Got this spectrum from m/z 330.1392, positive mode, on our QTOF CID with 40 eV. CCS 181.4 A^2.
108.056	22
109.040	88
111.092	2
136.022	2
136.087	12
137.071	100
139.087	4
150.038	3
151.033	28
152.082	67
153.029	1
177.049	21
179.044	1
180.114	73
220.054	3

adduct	[M+H]+
formula	C16H19N5OS
fragments	180.114 C9H14N3O+; 152.082 C7H10N3O+; 151.033 C7H7N2S+; 137.071 C7H9N2O+; 109.040 C5H5N2O+
smiles	CCn1nc(C)cc1C(=O)NCCNc1nc2ccccc2s1
